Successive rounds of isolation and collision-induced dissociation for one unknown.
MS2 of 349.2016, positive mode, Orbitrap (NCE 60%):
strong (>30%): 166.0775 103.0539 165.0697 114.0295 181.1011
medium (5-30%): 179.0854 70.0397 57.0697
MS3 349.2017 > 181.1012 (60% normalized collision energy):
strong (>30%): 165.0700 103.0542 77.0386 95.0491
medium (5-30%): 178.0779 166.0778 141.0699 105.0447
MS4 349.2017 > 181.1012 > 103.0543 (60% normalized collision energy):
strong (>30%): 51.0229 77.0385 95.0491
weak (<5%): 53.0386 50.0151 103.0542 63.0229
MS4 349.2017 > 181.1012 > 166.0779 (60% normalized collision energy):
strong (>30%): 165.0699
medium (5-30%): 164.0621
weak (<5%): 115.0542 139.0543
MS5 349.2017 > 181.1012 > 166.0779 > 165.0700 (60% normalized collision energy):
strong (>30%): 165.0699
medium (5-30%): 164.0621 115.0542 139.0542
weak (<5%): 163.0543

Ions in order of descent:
C21H25N4O+ -(C7H12N4O)-> C14H13+ -(C6H6)-> C8H7+
C21H25N4O+ -(C7H12N4O)-> C14H13+ -(CH3)-> C13H10+ -(H)-> C13H9+
ADDUCT	[M+H]+
FORMULA	C21H24N4O
SMILES	CC(C)(C)n1cnc(C(=O)NCC(c2ccccc2)c2ccccc2)n1
